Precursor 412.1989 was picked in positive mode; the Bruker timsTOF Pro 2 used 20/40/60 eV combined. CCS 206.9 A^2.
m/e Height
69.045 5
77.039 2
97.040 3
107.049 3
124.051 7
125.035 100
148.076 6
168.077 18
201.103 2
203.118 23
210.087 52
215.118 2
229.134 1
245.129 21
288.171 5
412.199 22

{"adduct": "[M+H]+", "formula": "C21H25N5O4", "smiles": "COc1cccc(-n2nc(C)c(C3COCCN3C(=O)c3cn(C)c(=O)[nH]3)c2C)c1"}
